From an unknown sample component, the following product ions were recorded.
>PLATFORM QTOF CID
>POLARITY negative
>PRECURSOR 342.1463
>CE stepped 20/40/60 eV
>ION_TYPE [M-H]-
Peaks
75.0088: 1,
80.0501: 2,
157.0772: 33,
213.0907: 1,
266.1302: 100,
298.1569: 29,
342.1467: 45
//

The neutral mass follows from [M-H]- as 342.1463 + 1.0073 = 343.1536 Da.
Mass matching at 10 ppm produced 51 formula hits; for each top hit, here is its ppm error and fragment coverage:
C18H21N3O4 +1.1 ppm, 100%
C13H22ClN7O2 +3.6 ppm, 100%
C16H26NO5P -3.7 ppm, 100%
C12H22N7O3P +4.1 ppm, 100%
C17H26ClNO4 -4.3 ppm, 100%
Result: C18H21N3O4 (+1.1 ppm, RDBE 10). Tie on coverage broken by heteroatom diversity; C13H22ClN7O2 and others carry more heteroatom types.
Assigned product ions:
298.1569 C17H20N3O2-, loss of carbon dioxide (CO2)
266.1302 C16H16N3O-, loss of C2H4O3
157.0772 C10H9N2-, loss of C8H11NO4
Spectrum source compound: COCC1(C(=O)O)CCN(C(=O)c2ccc3nc(C)c(C)nc3c2)C1, C18H21N3O4.
Caveat: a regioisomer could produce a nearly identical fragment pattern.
